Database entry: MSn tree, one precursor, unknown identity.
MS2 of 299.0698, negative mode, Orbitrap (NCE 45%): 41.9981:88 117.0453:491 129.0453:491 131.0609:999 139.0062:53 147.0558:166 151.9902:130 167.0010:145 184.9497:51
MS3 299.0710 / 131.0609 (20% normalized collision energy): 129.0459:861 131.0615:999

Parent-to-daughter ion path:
C15H12ClN4O-, minus C7H5ClN2O gives C8H7N2-
Q: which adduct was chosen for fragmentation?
[M-H]-
Candidate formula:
C15H13ClN4O
Any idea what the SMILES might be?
O=C(Cc1c[nH]c2ncccc12)NCc1cc(Cl)ccn1
